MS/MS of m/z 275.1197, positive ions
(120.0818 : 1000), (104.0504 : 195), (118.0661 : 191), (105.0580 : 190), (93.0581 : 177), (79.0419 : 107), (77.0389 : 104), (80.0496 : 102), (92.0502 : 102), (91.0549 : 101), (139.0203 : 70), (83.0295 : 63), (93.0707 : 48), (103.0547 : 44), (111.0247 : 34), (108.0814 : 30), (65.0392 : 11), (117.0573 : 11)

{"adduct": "[M+H]+", "formula": "C15H15FN2O2", "fragments": "139.0203 C7H4FO2+; 83.0295 C5H4F+; 80.0496 C5H6N+; 79.0419 C5H5N+; 77.0389 C6H5+", "smiles": "CC(CNC(=O)c1cc(F)ccc1O)c1ccncc1", "instrument": "Bruker timsTOF Pro 2", "collision_energy": "60 eV", "ccs": "163.4"}
